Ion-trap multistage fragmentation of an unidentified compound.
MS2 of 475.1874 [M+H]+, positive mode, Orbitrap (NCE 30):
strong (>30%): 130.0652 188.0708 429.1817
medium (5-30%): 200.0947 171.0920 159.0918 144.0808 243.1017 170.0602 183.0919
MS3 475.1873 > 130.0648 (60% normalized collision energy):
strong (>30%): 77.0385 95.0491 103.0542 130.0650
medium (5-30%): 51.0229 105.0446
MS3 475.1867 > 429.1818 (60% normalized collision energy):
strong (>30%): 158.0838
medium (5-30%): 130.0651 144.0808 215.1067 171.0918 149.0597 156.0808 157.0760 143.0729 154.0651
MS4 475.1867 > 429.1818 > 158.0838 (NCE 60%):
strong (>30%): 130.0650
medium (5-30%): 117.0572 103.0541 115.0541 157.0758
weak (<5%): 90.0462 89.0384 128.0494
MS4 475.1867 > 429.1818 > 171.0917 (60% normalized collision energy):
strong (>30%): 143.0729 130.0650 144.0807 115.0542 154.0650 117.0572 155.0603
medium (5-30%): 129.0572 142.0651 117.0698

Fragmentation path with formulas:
C27H27N2O6+ -(C18H19NO6)-> C9H8N+
C27H27N2O6+ -(CH2O2)-> C26H25N2O4+ -(C16H15O4)-> C10H10N2+
C27H27N2O6+ -(CH2O2)-> C26H25N2O4+ -(C15H14O4)-> C11H11N2+
Which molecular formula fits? C27H26N2O6
Assign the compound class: Carboxylic acids and derivatives
Structure, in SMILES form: Cc1c(OCC(=O)NC(Cc2c[nH]c3ccccc23)C(=O)O)ccc2c3c(c(=O)oc12)CCCC3
Give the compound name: EiM07-17243
